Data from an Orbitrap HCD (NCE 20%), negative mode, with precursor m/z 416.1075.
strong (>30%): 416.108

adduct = [M-H]-
formula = C23H19N3O3S
smiles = O=c1c(C)nn(-c2ccccc2)c(NC(=O)c2cccs2)c1-c1ccc(OC)cc1
